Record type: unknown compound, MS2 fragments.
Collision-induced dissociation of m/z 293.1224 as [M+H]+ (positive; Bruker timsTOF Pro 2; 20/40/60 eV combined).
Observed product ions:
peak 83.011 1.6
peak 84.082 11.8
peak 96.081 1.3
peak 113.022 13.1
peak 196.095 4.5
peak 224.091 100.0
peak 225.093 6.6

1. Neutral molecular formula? C11H15F3N4O2
2. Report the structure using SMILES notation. O=C(COCC(F)(F)F)N1CCCC1Cn1ccnn1
